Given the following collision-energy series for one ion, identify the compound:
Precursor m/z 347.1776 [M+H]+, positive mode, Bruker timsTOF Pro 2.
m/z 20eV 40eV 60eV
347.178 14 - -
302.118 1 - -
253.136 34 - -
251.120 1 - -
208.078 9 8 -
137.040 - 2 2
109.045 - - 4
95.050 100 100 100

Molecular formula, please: C19H23FN2O3. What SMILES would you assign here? Cc1ccc(CN(CCN(C)C)C(=O)C2Cc3cc(F)ccc3O2)o1.
